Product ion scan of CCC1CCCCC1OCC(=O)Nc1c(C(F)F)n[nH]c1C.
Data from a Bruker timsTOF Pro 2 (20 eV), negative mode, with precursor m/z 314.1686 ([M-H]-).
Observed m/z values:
{147.044, 5%};{148.052, 7%} (C7H6N3O-);{274.157, 100%} (C15H20N3O2-);{294.163, 13%} (C15H21FN3O2-);{314.169, 5%} (C15H22F2N3O2-)
